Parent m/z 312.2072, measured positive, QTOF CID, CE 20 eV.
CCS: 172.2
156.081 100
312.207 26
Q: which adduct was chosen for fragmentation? [M+H]+. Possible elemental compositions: C19H25N3O (+0.5 ppm), C9H26FN9S (-5.4 ppm), C13H27F2N3O3 (-6.8 ppm), C13H30ClN3O3 (+7.6 ppm); 16 CHNOPSFCl formulas within 10 ppm. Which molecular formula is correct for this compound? C19H25N3O. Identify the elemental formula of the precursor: C19H26N3O+. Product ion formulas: 156.081 C11H10N+. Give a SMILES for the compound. CCCN1CC(CNCc2cc(C)c3ncccc3c2)CC1=O.
